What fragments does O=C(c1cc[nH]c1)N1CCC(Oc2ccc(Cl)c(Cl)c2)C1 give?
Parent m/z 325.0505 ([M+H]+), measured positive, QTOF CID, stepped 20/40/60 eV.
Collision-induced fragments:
{94.0293, 100}
{96.0447, 3}
{123.0558, 5}
{132.9610, 12}
{145.0651, 4}
{158.9767, 20}
{160.9557, 8}
{163.0870, 3}
{174.9714, 4}
{180.0340, 4}
{186.9716, 15}
{229.9773, 8}
{232.0296, 5}
{240.9825, 3}
{258.0088, 13}
{325.0510, 74}
CCS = 176.2
